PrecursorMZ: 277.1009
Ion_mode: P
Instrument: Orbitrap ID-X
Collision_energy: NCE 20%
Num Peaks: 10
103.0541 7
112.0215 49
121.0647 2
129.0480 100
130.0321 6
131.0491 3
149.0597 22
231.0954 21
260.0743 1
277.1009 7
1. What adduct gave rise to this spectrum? [M+H]+
2. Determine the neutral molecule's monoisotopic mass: 276.0932
3. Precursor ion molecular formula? C14H17N2O2S+
4. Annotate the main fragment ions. 231.0954 C13H15N2S+, 149.0597 C9H9O2+, 129.0480 C5H9N2S+, 112.0215 C5H6NS+, 103.0541 C8H7+
5. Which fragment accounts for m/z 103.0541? C8H7+
6. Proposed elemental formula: C14H16N2O2S
7. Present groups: carboxylic acid; secondary amine; benzene ring; thiazole
8. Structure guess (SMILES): Cc1nc(CNC(C)(C(=O)O)c2ccccc2)cs1
